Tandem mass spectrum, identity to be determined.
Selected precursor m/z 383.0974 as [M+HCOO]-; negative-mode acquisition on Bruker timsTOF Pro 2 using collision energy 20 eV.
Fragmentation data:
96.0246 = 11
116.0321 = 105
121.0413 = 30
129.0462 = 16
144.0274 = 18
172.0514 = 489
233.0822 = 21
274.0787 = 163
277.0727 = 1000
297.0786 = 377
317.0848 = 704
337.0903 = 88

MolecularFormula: C15H13F3N4O2
Detected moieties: amide, benzene ring, pyrrolidine, trifluoromethyl
Propose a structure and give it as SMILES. NC(=O)C1CN(C(=O)c2cnc3ccccc3n2)CC1C(F)(F)F
Compound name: (3S,4S)-1-(quinoxaline-2-carbonyl)-4-(trifluoromethyl)pyrrolidine-3-carboxamide
